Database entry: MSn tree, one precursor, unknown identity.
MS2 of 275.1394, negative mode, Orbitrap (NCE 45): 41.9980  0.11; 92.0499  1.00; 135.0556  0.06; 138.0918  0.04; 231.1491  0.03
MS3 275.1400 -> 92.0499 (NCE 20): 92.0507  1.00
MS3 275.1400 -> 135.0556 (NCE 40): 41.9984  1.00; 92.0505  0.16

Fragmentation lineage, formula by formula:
C15H19N2O3- -(C9H13NO3)-> C6H6N-
C15H19N2O3- -(C8H12O2)-> C7H7N2O-
1. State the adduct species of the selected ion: [M-H]-
2. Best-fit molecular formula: C15H20N2O3
3. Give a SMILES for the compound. C1CC(CCC(=O)O)CCN1C(=O)c1ccnc(C)c1
